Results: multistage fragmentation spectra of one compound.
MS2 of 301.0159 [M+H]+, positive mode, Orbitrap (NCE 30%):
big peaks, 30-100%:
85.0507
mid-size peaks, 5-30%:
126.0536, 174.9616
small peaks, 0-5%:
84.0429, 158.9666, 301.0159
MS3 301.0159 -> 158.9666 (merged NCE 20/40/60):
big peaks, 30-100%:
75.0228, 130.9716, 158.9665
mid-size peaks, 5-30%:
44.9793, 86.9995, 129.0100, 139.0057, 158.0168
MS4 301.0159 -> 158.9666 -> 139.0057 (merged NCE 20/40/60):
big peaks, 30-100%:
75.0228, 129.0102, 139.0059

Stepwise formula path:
C10H10ClN4O3S+ -(C4H6N4O2)-> C6H4ClOS+
{"formula": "C10H9ClN4O3S", "smiles": "n1cn[nH]c1NC(=O)CS(=O)(=O)c1ccc(Cl)cc1"}
